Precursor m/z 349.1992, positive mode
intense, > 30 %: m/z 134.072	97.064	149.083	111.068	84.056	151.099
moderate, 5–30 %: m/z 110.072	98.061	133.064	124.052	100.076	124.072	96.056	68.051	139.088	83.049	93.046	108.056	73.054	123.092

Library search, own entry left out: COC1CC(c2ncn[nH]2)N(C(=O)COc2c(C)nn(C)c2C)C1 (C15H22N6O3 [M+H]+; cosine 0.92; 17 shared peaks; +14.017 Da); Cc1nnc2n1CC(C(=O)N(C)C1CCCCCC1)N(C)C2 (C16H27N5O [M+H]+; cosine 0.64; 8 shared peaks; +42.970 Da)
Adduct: [M+H]+
Suggest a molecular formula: C16H24N6O3
What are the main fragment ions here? 151.099 C7H11N4+, 149.083 C7H9N4+, 134.072 C7H8N3+, 111.068 C4H7N4+, 84.056 C3H6N3+
Canonical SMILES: COC1CC(c2nc(C)n[nH]2)N(C(=O)COc2c(C)nn(C)c2C)C1
MS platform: Bruker timsTOF Pro 2
CE: 60 eV
Collision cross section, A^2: 176.2
